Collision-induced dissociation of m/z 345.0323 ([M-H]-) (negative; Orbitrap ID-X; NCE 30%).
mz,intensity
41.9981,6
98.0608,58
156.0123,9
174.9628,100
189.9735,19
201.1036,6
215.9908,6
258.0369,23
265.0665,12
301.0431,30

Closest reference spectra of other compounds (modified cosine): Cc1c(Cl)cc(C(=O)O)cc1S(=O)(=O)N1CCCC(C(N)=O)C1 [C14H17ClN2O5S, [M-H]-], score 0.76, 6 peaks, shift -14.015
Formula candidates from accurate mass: C12H7FN8O2S (-0.3 ppm), C13H15ClN2O5S (+1.6 ppm), C15H6N8OS (+3.0 ppm); 67 CHNOPSFCl formulas within 5 ppm
Determine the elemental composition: C13H15ClN2O5S
Structural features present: carboxylic acid; amide; sulfonamide; benzene ring; piperidine; aryl chloride
Q: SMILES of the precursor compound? C1C(C(N)=O)CCCN1S(=O)(=O)c1ccc(C(=O)O)cc1Cl
